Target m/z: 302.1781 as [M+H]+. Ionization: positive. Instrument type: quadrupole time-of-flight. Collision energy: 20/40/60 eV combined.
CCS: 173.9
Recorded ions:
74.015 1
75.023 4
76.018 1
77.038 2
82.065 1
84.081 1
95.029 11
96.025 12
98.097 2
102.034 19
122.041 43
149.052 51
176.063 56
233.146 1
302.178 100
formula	C16H20FN5
smiles	Fc1cc(CN2CCC3CCC(C2)N3)ccc1-n1cncn1
name	3-{[3-fluoro-4-(1H-1,2,4-triazol-1-yl)phenyl]methyl}-3,9-diazabicyclo[4.2.1]nonane
